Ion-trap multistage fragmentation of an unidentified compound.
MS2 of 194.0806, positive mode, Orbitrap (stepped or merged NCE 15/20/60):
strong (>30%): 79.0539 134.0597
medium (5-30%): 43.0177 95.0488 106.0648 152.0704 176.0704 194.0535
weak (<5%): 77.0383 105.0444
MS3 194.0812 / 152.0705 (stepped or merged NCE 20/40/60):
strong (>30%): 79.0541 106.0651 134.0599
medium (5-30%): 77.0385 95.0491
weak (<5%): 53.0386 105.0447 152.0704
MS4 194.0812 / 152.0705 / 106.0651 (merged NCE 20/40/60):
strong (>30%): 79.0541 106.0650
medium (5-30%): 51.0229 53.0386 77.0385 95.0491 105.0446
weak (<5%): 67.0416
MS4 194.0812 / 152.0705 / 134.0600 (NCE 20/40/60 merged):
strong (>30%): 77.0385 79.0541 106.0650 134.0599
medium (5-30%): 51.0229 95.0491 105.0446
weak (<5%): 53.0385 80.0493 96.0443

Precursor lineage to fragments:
C10H12NO3+, minus C2H2O gives C8H10NO2+, minus CH2O2 gives C7H8N+
C10H12NO3+, minus C2H2O gives C8H10NO2+, minus H2O gives C8H8NO+
ADDUCT: [M+H]+
FORMULA: C10H11NO3
NAME: 2-Acetamido-3-methylbenzoic acid
SMILES: CC(=O)Nc1c(C)cccc1C(=O)O
